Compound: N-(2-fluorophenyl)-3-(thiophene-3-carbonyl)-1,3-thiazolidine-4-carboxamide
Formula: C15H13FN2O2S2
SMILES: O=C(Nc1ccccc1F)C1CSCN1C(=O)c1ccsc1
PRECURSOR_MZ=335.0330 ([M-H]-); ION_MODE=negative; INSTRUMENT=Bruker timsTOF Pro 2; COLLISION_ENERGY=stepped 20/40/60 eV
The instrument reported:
strong (>30%): 110.0413 [C6H5FN-] 289.0453 [C14H10FN2O2S-]
medium (5-30%): 84.9754 [C3HOS-] 118.0300 [C7H4NO-] 176.0176 [C9H6NOS-] 177.9973 [C8H4NO2S-] 196.0240 [C9H7FNOS-] 269.0387 [C14H9N2O2S-]
